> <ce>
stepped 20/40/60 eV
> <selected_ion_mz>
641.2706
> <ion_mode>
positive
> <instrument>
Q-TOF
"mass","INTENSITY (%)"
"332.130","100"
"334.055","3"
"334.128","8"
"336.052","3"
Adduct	[2M+Na]+
Neutral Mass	309.1399
Formula	C16H23NO3S
